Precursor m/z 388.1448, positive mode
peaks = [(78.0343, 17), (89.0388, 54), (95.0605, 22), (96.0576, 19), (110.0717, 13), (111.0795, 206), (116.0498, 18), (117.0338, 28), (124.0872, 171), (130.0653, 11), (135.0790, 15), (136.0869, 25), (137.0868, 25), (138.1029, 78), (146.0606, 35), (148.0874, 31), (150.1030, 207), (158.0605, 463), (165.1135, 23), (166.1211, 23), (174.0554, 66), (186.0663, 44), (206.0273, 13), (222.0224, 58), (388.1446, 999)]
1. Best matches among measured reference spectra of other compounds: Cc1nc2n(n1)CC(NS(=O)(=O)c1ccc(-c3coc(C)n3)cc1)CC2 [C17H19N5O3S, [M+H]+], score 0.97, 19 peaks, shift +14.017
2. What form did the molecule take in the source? [M+H]+
3. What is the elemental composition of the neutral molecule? C18H21N5O3S
4. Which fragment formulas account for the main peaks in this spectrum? 222.0224 C10H8NO3S+, 158.0605 C10H8NO+, 150.1030 C8H12N3+, 138.1029 C7H12N3+, 124.0872 C6H10N3+
5. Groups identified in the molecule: sulfonamide; benzene ring
6. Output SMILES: CCc1nc2n(n1)CC(NS(=O)(=O)c1ccc(-c3coc(C)n3)cc1)CC2
7. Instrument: Bruker timsTOF Pro 2
8. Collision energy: 20/40/60 eV combined
9. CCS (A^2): 194.5
